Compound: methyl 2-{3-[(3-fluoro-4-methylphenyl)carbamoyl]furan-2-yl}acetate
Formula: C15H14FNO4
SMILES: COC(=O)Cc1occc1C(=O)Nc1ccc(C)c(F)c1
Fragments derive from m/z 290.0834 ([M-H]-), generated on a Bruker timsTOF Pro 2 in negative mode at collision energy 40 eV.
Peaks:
strong (>30%): 79.0194 [C5H3O-] 105.0223 [C6H3NO-] 107.0141 [C6H3O2-] 124.0160 [C6H4O3-] 258.0581 [C14H9FNO3-]
medium (5-30%): 125.0403 174.0729 [C11H9FN-] 202.0681 [C12H9FNO-]
CCS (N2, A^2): 163.9
